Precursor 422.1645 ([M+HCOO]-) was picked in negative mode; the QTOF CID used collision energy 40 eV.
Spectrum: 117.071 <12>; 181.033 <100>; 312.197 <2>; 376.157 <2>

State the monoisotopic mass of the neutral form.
377.1661
What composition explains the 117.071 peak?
C9H9-
Loss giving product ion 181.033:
C12H19NO4
Proposed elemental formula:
C20H27NO4S
Structural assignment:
C1CC(NC(=O)C2CCS(=O)(=O)c3ccccc32)CC2(CCCCC2)O1
So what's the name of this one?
N-{1-oxaspiro[5.5]undecan-4-yl}-1,1-dioxo-3,4-dihydro-2H-1lambda6-benzothiopyran-4-carboxamide
